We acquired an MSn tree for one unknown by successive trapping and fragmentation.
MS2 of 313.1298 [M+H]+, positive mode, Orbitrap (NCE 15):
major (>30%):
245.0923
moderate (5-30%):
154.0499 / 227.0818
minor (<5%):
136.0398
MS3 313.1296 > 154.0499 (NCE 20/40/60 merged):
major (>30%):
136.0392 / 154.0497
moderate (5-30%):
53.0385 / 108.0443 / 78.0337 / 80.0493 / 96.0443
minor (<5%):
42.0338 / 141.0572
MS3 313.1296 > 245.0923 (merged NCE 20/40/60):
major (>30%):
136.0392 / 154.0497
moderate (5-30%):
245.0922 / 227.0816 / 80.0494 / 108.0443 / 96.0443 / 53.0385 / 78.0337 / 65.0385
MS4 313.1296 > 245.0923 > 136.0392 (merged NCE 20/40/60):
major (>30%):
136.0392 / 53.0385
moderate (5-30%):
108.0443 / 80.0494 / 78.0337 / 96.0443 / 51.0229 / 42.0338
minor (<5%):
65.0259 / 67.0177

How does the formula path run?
C16H17N4O3+ -(C3H4N2)-> C13H13N2O3+ -(C6H7NO)-> C7H6NO2+
FORMULA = C16H16N4O3
SMILES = O=c1c(C(=O)NCC(c2ccco2)n2cccn2)cccn1C
